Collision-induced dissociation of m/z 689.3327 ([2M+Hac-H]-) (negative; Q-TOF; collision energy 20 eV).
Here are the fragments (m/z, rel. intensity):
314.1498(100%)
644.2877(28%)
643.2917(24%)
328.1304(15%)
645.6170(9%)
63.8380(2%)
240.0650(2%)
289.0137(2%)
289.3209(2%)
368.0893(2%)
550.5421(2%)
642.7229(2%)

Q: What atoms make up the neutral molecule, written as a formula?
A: C17H21N3O3
Q: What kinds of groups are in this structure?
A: amide, alcohol, benzene ring, indole, pyrrolidine
Q: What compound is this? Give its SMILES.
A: CC(=O)N1CC(O)CC1C(=O)NCCc1cc2ccccc2[nH]1
